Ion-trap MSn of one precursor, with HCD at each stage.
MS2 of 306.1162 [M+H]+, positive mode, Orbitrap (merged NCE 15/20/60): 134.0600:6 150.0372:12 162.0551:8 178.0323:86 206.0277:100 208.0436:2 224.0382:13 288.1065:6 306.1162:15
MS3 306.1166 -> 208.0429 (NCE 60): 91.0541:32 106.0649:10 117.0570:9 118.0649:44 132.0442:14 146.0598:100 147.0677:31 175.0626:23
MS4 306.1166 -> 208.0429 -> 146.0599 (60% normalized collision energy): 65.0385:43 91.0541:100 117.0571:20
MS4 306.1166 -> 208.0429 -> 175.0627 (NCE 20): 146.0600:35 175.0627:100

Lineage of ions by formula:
C16H20NO3S+ -(C6H10O)-> C10H10NO2S+ -(CH2OS)-> C9H8NO+
C16H20NO3S+ -(C6H10O)-> C10H10NO2S+ -(HS)-> C10H9NO2+
Formula: C16H19NO3S
Smiles: C1CCCCC1[S+]([O-])c1c(O)c2ccccc2n(C)c1=O
